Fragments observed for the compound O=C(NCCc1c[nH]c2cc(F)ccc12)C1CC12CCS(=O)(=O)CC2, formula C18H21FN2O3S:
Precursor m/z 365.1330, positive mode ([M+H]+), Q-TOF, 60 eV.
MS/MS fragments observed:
- SMALL PEAKS (≤ 5 %): 109.045 [C7H6F+], 146.041 [C9H5FN+]
- MID-SIZE PEAKS (5–30 %): 133.046 [C9H6F+], 135.058, 142.066 [C10H8N+], 145.046 [C10H6F+], 161.064 [C7H13O2S+]
- BIG PEAKS (> 30 %): 77.039, 91.055, 93.070, 115.055, 162.072 [C10H9FN+]
Collision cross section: 178.2
